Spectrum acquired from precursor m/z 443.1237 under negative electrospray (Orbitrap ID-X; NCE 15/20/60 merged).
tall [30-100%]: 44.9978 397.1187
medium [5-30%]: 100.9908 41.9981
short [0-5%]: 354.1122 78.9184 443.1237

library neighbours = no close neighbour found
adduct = [M+HCOO]-
neutral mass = 398.1258
candidate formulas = C10H20F5N6O3P (+0.1 ppm), C19H19ClN6O2 (-0.8 ppm), C17H15FN8O3 (+1.0 ppm), C13H20F2N4O8 (+1.4 ppm); 85 CHNOPSFCl formulas within 5 ppm
formula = C19H19ClN6O2
fragments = 397.1187 C19H18ClN6O2-; 354.1122 C18H17ClN5O-; 100.9908 C3H2ClN2-; 41.9981 CNO-
neutral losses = CH2O2 (formic acid from the adduct) to 397.1187
smiles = Cn1ncc2c1CCN(C(=O)c1ccc(Cn3cc(Cl)cn3)cc1)C2C(N)=O
